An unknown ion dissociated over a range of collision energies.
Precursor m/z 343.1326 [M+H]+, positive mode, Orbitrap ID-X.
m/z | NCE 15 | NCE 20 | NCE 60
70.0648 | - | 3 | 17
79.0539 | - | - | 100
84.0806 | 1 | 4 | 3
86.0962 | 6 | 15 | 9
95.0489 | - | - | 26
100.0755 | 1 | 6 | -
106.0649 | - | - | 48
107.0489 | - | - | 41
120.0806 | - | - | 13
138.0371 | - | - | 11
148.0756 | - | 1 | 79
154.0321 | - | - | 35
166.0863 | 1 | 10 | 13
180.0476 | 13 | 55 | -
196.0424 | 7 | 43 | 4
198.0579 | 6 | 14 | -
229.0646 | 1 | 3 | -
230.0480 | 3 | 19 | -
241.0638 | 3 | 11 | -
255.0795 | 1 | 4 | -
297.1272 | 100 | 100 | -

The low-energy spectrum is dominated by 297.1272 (C14H21N2O3S+), the high-energy spectrum by 79.0539 (C6H7+).
1. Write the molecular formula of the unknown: C15H22N2O5S
2. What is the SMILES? CC(=O)Nc1cc(S(=O)(=O)NC(CC(C)C)C(=O)O)ccc1C
